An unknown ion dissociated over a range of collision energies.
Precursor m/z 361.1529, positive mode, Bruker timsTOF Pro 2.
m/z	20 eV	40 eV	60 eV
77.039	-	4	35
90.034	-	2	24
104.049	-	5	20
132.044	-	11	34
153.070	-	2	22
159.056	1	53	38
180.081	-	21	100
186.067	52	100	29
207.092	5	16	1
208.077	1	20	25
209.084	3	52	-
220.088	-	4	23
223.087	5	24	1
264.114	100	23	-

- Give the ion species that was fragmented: [M+H]+
- State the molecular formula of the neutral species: C18H16N8O
- SMILES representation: Cc1nnnn1-c1cccc(NC(=O)c2ccccc2Cn2cncn2)c1
- Identify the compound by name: N-[3-(5-methyl-1H-1,2,3,4-tetrazol-1-yl)phenyl]-2-[(1H-1,2,4-triazol-1-yl)methyl]benzamide
